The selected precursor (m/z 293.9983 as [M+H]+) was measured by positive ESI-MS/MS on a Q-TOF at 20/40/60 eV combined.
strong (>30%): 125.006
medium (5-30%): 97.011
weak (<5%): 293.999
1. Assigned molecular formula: C9H6F3N3OS2
2. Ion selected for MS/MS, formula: C9H7F3N3OS2+
3. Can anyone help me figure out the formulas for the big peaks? 125.006 C6H5OS+, 97.011 C5H5S+
4. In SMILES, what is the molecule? Cc1ccc(C(=O)Nc2nnc(C(F)(F)F)s2)s1
